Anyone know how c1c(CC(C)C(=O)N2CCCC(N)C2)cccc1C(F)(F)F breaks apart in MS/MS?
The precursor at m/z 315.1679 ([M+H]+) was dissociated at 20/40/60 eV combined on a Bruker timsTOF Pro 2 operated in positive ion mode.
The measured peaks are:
315.1681 38
298.1415 48
187.0729 7
159.0420 87
109.0451 8
101.1078 3
84.0811 100
